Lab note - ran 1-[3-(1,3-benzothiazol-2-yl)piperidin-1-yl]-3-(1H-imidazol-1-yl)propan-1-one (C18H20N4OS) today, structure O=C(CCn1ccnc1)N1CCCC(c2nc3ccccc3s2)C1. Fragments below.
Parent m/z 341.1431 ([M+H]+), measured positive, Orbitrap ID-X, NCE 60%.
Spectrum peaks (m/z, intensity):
# Abundant [30-100%]
187.045 / 202.069
# Less abundant [5-30%]
70.065 / 84.081 / 148.022 / 162.037 / 173.030 / 174.037 / 188.053 / 190.069 / 200.053 / 245.074
